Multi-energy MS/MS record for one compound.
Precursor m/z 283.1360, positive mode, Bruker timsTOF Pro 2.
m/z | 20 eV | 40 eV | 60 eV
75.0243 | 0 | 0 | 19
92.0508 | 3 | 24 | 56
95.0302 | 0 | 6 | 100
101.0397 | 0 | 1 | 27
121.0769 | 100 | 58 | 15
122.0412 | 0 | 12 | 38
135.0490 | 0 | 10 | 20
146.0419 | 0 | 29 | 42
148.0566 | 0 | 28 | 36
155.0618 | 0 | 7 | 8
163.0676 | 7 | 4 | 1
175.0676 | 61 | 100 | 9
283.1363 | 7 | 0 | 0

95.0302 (C6H4F+) becomes the base peak at high energy, while 121.0769 (C7H9N2+) holds that role at low energy.
Q: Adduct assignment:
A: [M+H]+
Q: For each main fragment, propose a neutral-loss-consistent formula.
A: 175.0676 C10H8FN2+, 146.0419 C9H5FN+, 121.0769 C7H9N2+, 95.0302 C6H4F+, 92.0508 C6H6N+, 75.0243 C6H3+
Q: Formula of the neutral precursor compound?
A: C16H15FN4
Q: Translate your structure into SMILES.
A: Cc1cccnc1NCc1cnn(-c2ccc(F)cc2)c1
